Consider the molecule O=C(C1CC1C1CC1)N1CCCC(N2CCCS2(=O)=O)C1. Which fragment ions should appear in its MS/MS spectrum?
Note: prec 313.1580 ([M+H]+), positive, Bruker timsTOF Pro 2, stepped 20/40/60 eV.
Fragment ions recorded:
mz | 77.0392 | 79.0549 | 81.0706 | 84.0816 | 109.0653 | 139.0872 | 192.1388 | 205.1013 | 231.0804 | 313.1591
I | 4 | 17 | 25 | 46 | 6 | 2 | 9 | 100 | 3 | 59
CCS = 170.0
